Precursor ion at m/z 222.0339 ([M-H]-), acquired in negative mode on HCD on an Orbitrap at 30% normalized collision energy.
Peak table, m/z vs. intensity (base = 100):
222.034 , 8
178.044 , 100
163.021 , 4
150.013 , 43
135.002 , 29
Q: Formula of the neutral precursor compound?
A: C9H9N3O2S
Q: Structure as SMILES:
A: CC(Nc1ncnc2sccc12)C(=O)O
